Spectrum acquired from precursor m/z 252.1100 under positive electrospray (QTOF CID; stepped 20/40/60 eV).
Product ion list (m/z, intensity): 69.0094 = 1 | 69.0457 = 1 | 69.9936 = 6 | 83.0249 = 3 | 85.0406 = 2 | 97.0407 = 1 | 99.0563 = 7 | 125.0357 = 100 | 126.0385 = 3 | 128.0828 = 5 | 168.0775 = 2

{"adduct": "[M+H]+", "formula": "C10H13N5O3", "smiles": "Cc1noc(C(C)NC(=O)Nc2cc(C)on2)n1"}
